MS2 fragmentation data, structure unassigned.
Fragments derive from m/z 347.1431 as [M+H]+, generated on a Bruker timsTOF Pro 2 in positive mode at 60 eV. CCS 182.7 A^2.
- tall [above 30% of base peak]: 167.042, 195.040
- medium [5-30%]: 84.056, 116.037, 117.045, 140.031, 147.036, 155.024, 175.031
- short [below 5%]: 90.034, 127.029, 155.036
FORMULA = C16H16F2N6O
SMILES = Cn1cnnc1C1CCCN1C(=O)c1cccc2[nH]c(C(F)F)nc12
NAME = 2-(difluoromethyl)-4-[2-(4-methyl-4H-1,2,4-triazol-3-yl)pyrrolidine-1-carbonyl]-1H-1,3-benzodiazole
